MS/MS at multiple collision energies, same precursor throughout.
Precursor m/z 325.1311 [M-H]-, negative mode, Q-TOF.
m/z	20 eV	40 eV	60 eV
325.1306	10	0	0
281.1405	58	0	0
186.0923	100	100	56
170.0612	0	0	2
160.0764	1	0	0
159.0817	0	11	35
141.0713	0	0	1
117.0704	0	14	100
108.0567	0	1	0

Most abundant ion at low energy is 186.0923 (C12H12NO-); at high energy it is 117.0704 (C9H9-).
Identify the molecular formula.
C17H18N4O3
Which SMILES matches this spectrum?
Cc1nnc2n1CC(C(=O)O)N(C(=O)c1cccc3c1CCC3)C2
